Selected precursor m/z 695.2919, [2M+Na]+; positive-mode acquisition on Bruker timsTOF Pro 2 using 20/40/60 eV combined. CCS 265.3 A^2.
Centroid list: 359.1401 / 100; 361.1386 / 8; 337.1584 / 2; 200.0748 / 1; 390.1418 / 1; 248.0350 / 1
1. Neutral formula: C17H24N2O3S
2. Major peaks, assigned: 359.1401 C17H24N2NaO3S+
3. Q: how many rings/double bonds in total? 7
4. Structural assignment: O=C(NCCCS(=O)(=O)c1ccccc1)NC1CC2CCC1C2
